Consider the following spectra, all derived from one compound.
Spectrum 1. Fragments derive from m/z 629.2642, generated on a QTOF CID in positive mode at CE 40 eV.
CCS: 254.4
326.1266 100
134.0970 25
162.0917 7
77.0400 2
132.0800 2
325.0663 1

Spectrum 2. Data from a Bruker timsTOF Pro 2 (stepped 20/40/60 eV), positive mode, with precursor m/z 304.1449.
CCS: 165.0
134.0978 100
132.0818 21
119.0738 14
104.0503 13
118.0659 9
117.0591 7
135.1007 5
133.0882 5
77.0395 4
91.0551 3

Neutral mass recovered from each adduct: 303.1375 from 629.2642 as [2M+Na]+; 303.1376 from 304.1449 as [M+H]+.
Elemental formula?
C19H17N3O
Which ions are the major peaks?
from the [M+H]+ precursor, 134.0978 C9H12N+, 132.0818 C9H10N+, 119.0738 C8H9N+, 118.0659 C8H8N+, 104.0503 C7H6N+
Molecule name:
1-{2-[methyl(phenyl)amino]ethyl}-4-oxo-1,4-dihydroquinoline-3-carbonitrile
Deduced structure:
CN(CCn1cc(C#N)c(=O)c2ccccc21)c1ccccc1
